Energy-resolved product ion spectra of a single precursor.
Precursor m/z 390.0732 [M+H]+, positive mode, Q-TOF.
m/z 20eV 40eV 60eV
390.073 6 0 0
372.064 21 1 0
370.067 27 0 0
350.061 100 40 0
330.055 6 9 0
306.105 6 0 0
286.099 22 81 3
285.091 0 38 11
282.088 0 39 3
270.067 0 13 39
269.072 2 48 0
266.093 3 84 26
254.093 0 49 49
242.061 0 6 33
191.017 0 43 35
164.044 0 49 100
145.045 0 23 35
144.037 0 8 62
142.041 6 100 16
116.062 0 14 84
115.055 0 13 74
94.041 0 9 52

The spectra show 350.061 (C15H13FN3O4S+) as the strongest signal at low energy, with 164.044 (C5H5F3N3+) taking its place at high energy.
{"fragments": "372.064 C15H13F3N3O3S+; 370.067 C15H14F2N3O4S+; 350.061 C15H13FN3O4S+; 164.044 C5H5F3N3+; 115.055 C9H7+; 94.041 C4H4N3+", "formula": "C15H14F3N3O4S", "smiles": "Cn1cc(NS(=O)(=O)c2cc(C(=O)O)cc3c2CCC3)c(C(F)(F)F)n1", "name": "7-{[1-methyl-3-(trifluoromethyl)-1H-pyrazol-4-yl]sulfamoyl}-2,3-dihydro-1H-indene-5-carboxylic acid"}
